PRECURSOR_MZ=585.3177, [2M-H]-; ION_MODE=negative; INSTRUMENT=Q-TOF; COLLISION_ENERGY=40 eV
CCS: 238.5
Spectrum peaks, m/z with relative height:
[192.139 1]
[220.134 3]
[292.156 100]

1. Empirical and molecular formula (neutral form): C16H23NO4
2. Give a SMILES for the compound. O=C(O)C1CC(O)CN1C(=O)C12CC3CC(CC(C3)C1)C2
